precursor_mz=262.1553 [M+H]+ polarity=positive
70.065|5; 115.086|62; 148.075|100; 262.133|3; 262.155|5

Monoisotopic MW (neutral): 261.1477
Formula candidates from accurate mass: C14H19N3O2 (+1.1 ppm), C7H19N9S (-1.5 ppm), C11H20FN3O3 (-3.2 ppm), C9H20ClN7 (+4.4 ppm)
Elemental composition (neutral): C14H19N3O2
Elemental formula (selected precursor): C14H20N3O2+
Hallmark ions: 70.065 = pyrrolinium (proline/pyrrolidine immonium)
Proposed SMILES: O=C(NC1CCCc2[nH]c(=O)ccc21)C1CCCN1
Instrument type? Orbitrap ID-X
Collision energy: NCE 15
